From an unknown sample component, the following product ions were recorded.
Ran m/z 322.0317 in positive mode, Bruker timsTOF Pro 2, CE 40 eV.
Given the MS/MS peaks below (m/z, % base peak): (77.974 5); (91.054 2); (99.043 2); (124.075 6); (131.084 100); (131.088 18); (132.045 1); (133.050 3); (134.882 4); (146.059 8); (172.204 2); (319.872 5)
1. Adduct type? [M+H]+
2. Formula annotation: C12H13ClFNO4S
3. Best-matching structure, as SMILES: O=C(O)C1CCC(NS(=O)(=O)c2cccc(Cl)c2F)C1
4. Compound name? rac-(1R,3S)-3-(3-chloro-2-fluorobenzenesulfonamido)cyclopentane-1-carboxylic acid
